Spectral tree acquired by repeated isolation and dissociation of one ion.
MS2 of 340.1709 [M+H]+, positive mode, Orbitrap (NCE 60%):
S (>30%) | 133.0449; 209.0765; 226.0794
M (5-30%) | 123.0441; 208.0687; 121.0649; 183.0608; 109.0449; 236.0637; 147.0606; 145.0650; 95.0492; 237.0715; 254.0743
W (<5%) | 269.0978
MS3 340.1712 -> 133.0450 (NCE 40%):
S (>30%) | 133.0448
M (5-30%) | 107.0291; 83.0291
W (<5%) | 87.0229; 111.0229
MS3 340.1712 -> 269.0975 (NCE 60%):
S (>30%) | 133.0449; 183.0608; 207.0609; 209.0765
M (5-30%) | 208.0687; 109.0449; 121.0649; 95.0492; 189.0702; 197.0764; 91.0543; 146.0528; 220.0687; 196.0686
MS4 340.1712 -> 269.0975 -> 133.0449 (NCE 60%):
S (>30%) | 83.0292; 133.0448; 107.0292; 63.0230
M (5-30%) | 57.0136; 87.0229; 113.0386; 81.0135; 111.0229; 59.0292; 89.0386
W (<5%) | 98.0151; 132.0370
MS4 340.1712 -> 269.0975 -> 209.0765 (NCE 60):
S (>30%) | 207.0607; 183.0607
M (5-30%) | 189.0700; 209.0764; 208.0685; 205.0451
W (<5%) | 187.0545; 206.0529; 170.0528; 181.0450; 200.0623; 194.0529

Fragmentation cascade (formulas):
C21H23FNO2+ -(C12H17NO2)-> C9H6F+
C21H23FNO2+ -(C4H9N)-> C17H14FO2+ -(C8H8O2)-> C9H6F+
C21H23FNO2+ -(C4H9N)-> C17H14FO2+ -(C2H4O2)-> C15H10F+
formula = C21H22FNO2
smiles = COc1ccc2c(c1)C(c1ccc(F)cc1)=C(CN1CCCC1)CO2
